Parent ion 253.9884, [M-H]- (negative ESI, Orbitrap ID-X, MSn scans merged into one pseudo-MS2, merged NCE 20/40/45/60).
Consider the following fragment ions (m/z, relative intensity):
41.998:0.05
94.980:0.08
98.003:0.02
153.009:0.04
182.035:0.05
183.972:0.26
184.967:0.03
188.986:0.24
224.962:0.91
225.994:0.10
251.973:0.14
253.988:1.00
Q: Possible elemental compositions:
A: C8H2F5NO3 (+0.8 ppm), C14H3F2NS (+1.0 ppm), C11H4F3NOS (-3.5 ppm), C10H7Cl2N3O (-3.7 ppm), C7H7ClFNO6 (+4.2 ppm); 15 CHNOPSFCl formulas within 5 ppm
Q: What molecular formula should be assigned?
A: C10H7Cl2N3O
Q: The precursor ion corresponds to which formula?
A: C10H6Cl2N3O-
Q: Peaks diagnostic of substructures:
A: 41.998 = cyanate
Q: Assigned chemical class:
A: Diazanaphthalenes / Benzodiazines
Q: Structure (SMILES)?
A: N1=C2Nc3ccc(Cl)c(Cl)c3CN2CC1=O
Q: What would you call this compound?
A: anagrelide
